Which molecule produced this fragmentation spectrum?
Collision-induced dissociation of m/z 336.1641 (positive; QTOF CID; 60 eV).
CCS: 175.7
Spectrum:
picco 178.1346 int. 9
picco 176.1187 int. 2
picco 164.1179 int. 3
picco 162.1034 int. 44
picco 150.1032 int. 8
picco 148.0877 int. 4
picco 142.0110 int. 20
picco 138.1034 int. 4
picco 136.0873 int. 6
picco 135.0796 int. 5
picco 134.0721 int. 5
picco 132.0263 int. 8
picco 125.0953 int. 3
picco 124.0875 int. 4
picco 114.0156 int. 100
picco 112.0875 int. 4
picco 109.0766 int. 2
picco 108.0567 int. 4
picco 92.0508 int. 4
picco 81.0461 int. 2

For [M+H]+ the neutral molecule weighs 336.1641 - 1.0073 = 335.1568.
Tolerance 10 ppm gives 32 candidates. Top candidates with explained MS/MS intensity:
C13H20F3N5O2 -0.3 ppm, 100%
C14H24F2N3O2P -1.8 ppm, 100%
C16H19F2N5O +3.2 ppm, 100%
C13H23F2N5OS -6.9 ppm, 100%
C15H21N5O4 -7.6 ppm, 100%
Product-ion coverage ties C16H19F2N5O with C15H21N5O4; formula assigned as C16H19F2N5O (+3.2 ppm, RDBE 9).
My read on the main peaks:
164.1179 C9H14N3+, loss of C7H6F2N2O
142.0110 C6H2F2NO+, loss of C10H18N4
136.0873 C7H10N3+, loss of C9H10F2N2O
114.0156 C5H2F2N+, loss of C11H18N4O
112.0875 C5H10N3+, loss of C11H10F2N2O
Likely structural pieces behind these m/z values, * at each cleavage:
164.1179 *CCCC(*)c1n[nH]c(C(C)C)n1
142.0110 *C(=O)c1ncc(F)cc1F
136.0873 *CC(*)c1n[nH]c(C(C)C)n1
114.0156 *c1ncc(F)cc1F
So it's CC(C)c1nc(C2CCCCN2C(=O)c2ncc(F)cc2F)n[nH]1, which fits C16H19F2N5O.
